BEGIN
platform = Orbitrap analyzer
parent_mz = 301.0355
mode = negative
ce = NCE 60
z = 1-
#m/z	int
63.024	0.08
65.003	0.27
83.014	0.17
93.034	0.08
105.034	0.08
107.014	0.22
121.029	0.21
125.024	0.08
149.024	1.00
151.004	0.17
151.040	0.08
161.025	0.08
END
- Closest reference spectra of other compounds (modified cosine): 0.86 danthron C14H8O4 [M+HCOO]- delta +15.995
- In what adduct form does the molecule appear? [M-H]-
- So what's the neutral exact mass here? 302.0427
- Candidate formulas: C11H6F4N4O2 (+0.3 ppm), C15H10O7 (+0.4 ppm), C12H10F3N2O2P (-1.4 ppm); 36 CHNOPSFCl formulas within 5 ppm
- State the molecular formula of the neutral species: C15H10O7
- Annotated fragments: 151.004 C7H3O4-; 149.024 C8H5O3-; 121.029 C7H5O2-; 107.014 C6H3O2-; 63.024 C5H3-
- Anyone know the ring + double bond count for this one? 11
- Compound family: Phenylpropanoids and polyketides > Aurone flavonoids
- What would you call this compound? Bracteatin
- Which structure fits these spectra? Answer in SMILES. O=C1C(=Cc2cc(O)c(O)c(O)c2)Oc2cc(O)cc(O)c21
- Typical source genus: Ophiorrhiza
